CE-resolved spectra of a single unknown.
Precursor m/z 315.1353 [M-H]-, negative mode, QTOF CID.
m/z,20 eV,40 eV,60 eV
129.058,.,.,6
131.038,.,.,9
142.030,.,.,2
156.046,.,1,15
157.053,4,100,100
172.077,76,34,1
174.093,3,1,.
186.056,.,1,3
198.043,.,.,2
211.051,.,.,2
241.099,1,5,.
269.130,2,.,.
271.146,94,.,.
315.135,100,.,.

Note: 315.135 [C17H19N2O4-] is the top peak at low CE, replaced by 157.053 [C10H7NO-] once the energy is high.
{"formula": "C17H20N2O4", "name": "(2R)-2-[(7-methoxy-2-methylquinolin-3-yl)formamido]-3-methylbutanoic acid", "smiles": "C(C)(C)C(NC(=O)c1cc2ccc(OC)cc2nc1C)C(=O)O"}
